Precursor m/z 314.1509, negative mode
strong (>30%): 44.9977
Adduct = [M+HCOO]-
Formula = C16H19N3O
Groups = amide; aniline nitrogen; nitrile; benzene ring; pyrrolidine
Smiles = N#CC1(CC(=O)N2CCC(Nc3ccccc3)C2)CC1
Instrument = Orbitrap ID-X
Collision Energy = NCE 60%
